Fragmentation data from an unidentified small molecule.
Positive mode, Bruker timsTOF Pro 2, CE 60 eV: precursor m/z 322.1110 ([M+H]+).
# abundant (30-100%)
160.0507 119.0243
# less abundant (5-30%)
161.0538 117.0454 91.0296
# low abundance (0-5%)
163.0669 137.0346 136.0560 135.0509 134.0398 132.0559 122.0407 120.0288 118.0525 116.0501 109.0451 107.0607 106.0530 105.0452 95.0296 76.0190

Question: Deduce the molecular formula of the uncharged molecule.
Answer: C17H12FN5O
Question: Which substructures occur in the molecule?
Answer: amide, benzene ring, pyridine, imidazole, pyrazole, aryl fluoride
Question: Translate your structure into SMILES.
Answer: O=C(Nc1ccc2nccn2c1)c1ccn(-c2ccc(F)cc2)n1
